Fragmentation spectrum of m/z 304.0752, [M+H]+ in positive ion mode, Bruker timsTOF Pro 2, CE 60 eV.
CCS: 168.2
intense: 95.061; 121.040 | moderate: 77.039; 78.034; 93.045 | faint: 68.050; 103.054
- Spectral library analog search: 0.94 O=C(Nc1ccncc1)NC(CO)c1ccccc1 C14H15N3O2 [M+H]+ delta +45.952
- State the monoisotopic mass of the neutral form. 303.0678
- What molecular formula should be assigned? C14H13N3O3S
- Can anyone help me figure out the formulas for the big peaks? 121.040 C6H5N2O+, 95.061 C5H7N2+, 93.045 C5H5N2+, 78.034 C5H4N+, 77.039 C6H5+
- Neutral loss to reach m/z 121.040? C8H9NO2S
- Indicative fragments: 77.039 = phenyl
- Compound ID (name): 3-(1,1-dioxo-2,3-dihydro-1lambda6-benzothiophen-3-yl)-1-(pyridin-4-yl)urea
- SMILES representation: O=C(Nc1ccncc1)NC1CS(=O)(=O)c2ccccc21
